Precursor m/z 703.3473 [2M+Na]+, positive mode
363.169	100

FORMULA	C20H24N2O3
INSTRUMENT	Bruker timsTOF Pro 2
COLLISION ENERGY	40 eV
CCS	257.3
